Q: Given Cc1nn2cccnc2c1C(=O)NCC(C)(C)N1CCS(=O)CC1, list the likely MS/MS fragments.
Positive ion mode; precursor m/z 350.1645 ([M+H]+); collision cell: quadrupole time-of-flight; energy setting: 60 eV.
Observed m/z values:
79.0291/0.04 105.0451/0.24 132.0561/0.16 [C7H6N3+] 160.0512/1.00 [C8H6N3O+]
Ion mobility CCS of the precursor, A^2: 182.4
